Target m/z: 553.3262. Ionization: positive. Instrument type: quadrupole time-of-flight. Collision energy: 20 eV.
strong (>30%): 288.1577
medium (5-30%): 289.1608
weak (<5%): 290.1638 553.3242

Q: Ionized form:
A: [2M+Na]+
Q: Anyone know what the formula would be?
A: C15H23NO3
